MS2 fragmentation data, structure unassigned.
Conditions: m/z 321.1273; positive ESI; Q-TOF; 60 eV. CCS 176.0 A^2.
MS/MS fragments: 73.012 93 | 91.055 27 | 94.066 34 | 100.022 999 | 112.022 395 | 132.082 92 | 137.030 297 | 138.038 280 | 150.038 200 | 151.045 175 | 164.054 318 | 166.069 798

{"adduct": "[M+H]+", "precursor_ion": "C16H21N2O3S+", "formula": "C16H20N2O3S", "smiles": "C1CCC(NC(=O)c2ccc(COC)o2)(c2nc(C)cs2)C1", "name": "5-(methoxymethyl)-N-[1-(4-methyl-1,3-thiazol-2-yl)cyclopentyl]furan-2-carboxamide"}
